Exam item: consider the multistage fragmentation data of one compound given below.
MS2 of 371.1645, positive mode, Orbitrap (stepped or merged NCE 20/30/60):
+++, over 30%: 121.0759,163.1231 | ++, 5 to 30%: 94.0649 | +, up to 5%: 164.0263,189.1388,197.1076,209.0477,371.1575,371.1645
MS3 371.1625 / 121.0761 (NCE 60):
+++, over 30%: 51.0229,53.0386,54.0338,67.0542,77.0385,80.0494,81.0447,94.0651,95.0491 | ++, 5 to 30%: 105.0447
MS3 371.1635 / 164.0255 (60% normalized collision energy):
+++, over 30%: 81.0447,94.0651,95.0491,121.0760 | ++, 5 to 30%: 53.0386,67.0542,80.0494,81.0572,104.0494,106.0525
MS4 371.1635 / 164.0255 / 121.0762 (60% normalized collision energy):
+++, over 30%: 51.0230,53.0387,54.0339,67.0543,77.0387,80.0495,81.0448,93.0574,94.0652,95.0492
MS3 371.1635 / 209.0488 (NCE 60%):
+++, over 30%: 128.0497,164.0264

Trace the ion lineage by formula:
C20H24ClN4O+, minus C13H15ClN2O gives C7H9N2+
C20H24ClN4O+, minus C11H17N3O gives C9H7ClN+
C20H24ClN4O+, minus C10H14N2 gives C10H10ClN2O+
1. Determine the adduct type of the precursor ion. [M+H]+
2. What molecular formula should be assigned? C20H23ClN4O
3. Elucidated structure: CC(C)n1cc2c(n1)C(NC(=O)Cc1c[nH]c3cccc(Cl)c13)CCC2
